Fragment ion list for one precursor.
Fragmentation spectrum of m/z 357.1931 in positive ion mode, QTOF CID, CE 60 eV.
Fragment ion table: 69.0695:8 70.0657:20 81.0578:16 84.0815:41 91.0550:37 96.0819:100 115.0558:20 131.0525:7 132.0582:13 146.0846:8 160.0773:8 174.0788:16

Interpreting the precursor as [M+H]+ gives M = 357.1931 - 1.0073, i.e. 356.1858 Da.
Taking C19H24N4O3 from the 49 candidates at 10 ppm (+2.8 ppm error, RDBE 10).
Fragment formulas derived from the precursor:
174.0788 C10H10N2O+, loss of C9H15N2O2
115.0558 C9H7+, loss of C10H18N4O3
96.0819 C6H10N+, loss of C13H15N3O3
91.0550 C7H7+, loss of C12H18N4O3
84.0815 C5H10N+, loss of C14H15N3O3
81.0578 C5H7N+, loss of C14H18N3O3
70.0657 C4H8N+, loss of C15H17N3O3
Fragments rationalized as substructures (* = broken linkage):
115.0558 *c1cccc(C2(*)CC2)c1
84.0815 *CCCCC(*)N
70.0657 *CCCC(*)N
Solution: 3-amino-1-({3-[1-(3-methoxyphenyl)cyclopropyl]-1,2,4-oxadiazol-5-yl}methyl)azepan-2-one (C19H24N4O3), SMILES c1cc(OC)cc(C2(c3noc(CN4CCCCC(N)C4=O)n3)CC2)c1.
